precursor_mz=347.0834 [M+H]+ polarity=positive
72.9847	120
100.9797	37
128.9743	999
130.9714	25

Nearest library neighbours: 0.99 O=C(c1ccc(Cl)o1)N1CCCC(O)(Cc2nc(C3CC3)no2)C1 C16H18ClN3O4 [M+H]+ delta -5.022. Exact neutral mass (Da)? 346.0754. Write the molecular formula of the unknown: C14H19ClN2O4S. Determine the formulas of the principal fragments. 128.9743 C5H2ClO2+, 72.9847 C3H2Cl+. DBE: 6. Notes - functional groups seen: amide; sulfonamide; piperidine; pyrrolidine; furan; aryl chloride. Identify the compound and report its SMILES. O=C(c1ccc(Cl)o1)N1CCC(S(=O)(=O)N2CCCC2)CC1. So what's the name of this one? 1-(5-chlorofuran-2-carbonyl)-4-(pyrrolidine-1-sulfonyl)piperidine. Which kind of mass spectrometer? Bruker timsTOF Pro 2. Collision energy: 60 eV. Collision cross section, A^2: 176.0.
